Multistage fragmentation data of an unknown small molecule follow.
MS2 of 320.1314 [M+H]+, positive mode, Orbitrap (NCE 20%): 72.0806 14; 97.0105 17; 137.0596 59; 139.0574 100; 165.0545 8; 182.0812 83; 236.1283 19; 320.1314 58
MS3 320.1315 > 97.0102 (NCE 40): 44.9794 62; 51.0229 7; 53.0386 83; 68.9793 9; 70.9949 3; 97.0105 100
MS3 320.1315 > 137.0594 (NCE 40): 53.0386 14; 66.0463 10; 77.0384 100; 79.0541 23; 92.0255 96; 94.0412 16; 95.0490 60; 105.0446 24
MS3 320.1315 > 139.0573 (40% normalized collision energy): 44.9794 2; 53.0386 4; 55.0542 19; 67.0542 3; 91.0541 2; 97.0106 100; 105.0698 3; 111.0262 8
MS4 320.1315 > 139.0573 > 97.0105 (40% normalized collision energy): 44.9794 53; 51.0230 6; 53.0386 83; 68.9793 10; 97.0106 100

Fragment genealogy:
C17H22NO3S+ -(C9H13NOS)-> C8H9O2+
C17H22NO3S+ -(C9H11NO3)-> C8H11S+ -(C3H6)-> C5H5S+
{"formula": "C17H21NO3S", "smiles": "c1cscc1C(C)(C)CNC(=O)COc1ccc(OC)cc1", "name": "2-(4-methoxyphenoxy)-N-[2-methyl-2-(thiophen-3-yl)propyl]acetamide"}
